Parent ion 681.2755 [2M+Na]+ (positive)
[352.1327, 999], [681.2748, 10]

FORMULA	C19H20FNO3
INSTRUMENT	Bruker timsTOF Pro 2
COLLISION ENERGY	20 eV
CCS	260.8
